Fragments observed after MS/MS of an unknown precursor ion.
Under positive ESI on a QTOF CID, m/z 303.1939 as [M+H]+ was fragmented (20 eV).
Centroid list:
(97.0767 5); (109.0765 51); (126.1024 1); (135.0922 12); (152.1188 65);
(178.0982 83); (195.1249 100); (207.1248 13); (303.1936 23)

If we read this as [M+H]+, the neutral should be 303.1939 - 1.0073 = 302.1866 Da.
The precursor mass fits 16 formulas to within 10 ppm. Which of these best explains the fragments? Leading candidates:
C12H23FN6O2 -0.1 ppm, 71%
C13H27N4O2P -1.8 ppm, 71%
C15H22N6O +3.7 ppm, 100%
C15H22N6O is favoured by the fragmentation data (+3.7 ppm; RDBE 8).
Key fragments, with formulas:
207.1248 C10H15N4O+, loss of C5H8N2
195.1249 C9H15N4O+, loss of C6H8N2
178.0982 C9H12N3O+, loss of C6H11N3
152.1188 C8H14N3+, loss of C7H9N3O
135.0922 C8H11N2+, loss of C7H12N4O
109.0765 C6H9N2+, loss of C9H14N4O
97.0767 C5H9N2+, loss of C10H14N4O
These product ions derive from Cc1n[nH]c(C)c1CNC(=O)NCc1cccc(N(C)C)n1, molecular formula C15H22N6O.
